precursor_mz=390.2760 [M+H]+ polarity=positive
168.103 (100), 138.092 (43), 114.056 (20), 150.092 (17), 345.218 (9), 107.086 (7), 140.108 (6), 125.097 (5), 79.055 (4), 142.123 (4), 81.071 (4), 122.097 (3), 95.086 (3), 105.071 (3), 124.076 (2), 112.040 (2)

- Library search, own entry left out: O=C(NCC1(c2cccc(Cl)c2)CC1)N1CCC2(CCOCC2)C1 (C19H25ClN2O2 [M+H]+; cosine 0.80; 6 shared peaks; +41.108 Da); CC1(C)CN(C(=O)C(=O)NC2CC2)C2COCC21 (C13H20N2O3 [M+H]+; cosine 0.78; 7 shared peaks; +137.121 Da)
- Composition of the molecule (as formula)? C22H35N3O3
- Fragment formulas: 345.218 C20H29N2O3+; 168.103 C9H14NO2+; 150.092 C9H12NO+; 140.108 C8H14NO+; 138.092 C8H12NO+; 125.097 C8H13O+; 107.086 C8H11+; 79.055 C6H7+
- Common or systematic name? N-[2-(dimethylamino)-2-[4-(propan-2-yloxy)phenyl]ethyl]-7-oxa-2-azaspiro[4.5]decane-2-carboxamide
- What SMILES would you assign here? CC(C)Oc1ccc(C(CNC(=O)N2CCC3(CCCOC3)C2)N(C)C)cc1
- Which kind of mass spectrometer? Bruker timsTOF Pro 2
- Which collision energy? 40 eV
- CCS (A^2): 209.8
